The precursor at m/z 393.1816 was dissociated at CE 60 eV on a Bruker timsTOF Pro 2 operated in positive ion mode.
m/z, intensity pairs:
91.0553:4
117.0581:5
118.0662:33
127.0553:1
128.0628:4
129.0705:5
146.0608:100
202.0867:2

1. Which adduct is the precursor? [M+H]+
2. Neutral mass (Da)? 392.1736
3. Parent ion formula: C23H25N2O4+
4. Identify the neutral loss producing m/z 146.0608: C14H17NO3
5. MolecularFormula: C23H24N2O4
6. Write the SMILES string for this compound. CCC(=O)N1CCc2cc(C(=O)N3CC(C(=O)O)C(c4ccccc4)C3)ccc21
